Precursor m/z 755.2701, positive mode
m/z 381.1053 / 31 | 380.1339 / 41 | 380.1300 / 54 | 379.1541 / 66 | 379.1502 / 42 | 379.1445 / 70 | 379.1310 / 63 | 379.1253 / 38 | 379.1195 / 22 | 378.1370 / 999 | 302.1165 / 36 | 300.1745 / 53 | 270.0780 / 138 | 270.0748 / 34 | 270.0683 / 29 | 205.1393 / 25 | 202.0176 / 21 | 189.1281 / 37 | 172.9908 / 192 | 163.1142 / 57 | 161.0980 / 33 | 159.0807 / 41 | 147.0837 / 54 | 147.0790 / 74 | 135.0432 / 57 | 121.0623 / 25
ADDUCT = [2M+H]+
FORMULA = C19H23NO5S
PRECURSOR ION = C38H47N2O10S2+
FRAGMENTS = 378.1370 C19H24NO5S+; 270.0780 C12H16NO4S+; 172.9908 C6H5O4S+; 147.0790 C10H11O+; 135.0432 C8H7O2+
SMILES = COc1ccc(CC2CCN(C(=O)c3ccc(S(C)(=O)=O)o3)CC2)cc1
INSTRUMENT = Bruker timsTOF Pro 2
COLLISION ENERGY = 60 eV
CCS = 274.5
